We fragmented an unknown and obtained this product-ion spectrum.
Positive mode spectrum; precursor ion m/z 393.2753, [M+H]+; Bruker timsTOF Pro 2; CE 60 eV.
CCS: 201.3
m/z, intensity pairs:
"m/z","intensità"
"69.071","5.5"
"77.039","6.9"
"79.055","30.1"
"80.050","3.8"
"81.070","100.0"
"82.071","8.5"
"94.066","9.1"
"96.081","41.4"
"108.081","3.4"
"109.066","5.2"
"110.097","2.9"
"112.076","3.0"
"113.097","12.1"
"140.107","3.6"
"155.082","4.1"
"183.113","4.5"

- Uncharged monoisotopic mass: 392.2675
- Major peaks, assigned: 113.097 C7H13O+, 109.066 C7H9O+, 96.081 C6H10N+, 94.066 C6H8N+, 81.070 C6H9+, 79.055 C6H7+, 77.039 C6H5+, 69.071 C5H9+
- The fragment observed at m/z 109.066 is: C7H9O+
- What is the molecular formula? C22H36N2O4
- Best-matching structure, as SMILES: COC(C(=O)N1CCOC2(CCN(C(=O)C(C)C3CC3)CC2)C1)C1CCCC1
